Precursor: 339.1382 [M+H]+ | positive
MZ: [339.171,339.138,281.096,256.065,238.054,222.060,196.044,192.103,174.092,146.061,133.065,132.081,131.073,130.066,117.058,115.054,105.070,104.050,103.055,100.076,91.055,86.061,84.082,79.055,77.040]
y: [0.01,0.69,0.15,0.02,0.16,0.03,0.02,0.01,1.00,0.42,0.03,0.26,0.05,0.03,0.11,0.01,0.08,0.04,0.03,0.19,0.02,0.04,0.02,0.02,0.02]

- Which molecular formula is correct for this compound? C16H22N2O4S
- For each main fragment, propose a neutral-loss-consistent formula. 238.054 C11H12NO3S+, 174.092 C11H12NO+, 146.061 C9H8NO+, 132.081 C9H10N+, 100.076 C5H10NO+
- What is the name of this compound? 1-(7-{[(3R)-3-methylmorpholin-4-yl]sulfonyl}-1,2,3,4-tetrahydroquinolin-1-yl)ethan-1-one
- Structure, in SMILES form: CC(=O)N1CCCc2ccc(S(=O)(=O)N3CCOCC3C)cc21
- MS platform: Bruker timsTOF Pro 2
- Which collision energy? stepped 20/40/60 eV
- Collision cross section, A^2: 171.9
